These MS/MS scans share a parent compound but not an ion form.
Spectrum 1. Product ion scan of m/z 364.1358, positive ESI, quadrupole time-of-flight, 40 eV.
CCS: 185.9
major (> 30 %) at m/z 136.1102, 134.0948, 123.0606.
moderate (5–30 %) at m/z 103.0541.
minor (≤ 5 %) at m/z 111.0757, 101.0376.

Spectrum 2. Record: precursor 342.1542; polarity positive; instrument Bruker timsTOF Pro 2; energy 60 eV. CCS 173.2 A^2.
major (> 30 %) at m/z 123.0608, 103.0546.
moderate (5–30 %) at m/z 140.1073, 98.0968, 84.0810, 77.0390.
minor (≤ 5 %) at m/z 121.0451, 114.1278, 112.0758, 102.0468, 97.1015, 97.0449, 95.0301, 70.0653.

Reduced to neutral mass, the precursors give 341.1466 from 364.1358 as [M+Na]+, 341.1469 from 342.1542 as [M+H]+.
Q: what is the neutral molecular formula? C17H24FNO3S
Label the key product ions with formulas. from the [M+H]+ precursor, 123.0608 C8H8F+, 103.0546 C8H7+, 98.0968 C6H12N+, 84.0810 C5H10N+, 77.0390 C6H5+
Connectivity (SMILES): CC1CCCC(C)N1C(=O)CS(=O)(=O)C(C)c1cccc(F)c1
Best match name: 1-(2,6-dimethylpiperidin-1-yl)-2-[1-(3-fluorophenyl)ethanesulfonyl]ethan-1-one
